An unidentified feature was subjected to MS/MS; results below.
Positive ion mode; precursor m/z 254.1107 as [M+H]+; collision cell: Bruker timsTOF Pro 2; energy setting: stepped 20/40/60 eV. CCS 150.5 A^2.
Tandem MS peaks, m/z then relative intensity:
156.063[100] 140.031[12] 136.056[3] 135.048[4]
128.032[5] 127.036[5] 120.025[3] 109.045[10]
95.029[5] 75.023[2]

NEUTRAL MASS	253.1027
PRECURSOR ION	C12H14F2N3O+
DIAGNOSTIC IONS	109.045 = fluorobenzyl
FORMULA	C12H13F2N3O
SMILES	CN(CC(=O)NCCC#N)c1c(F)cccc1F
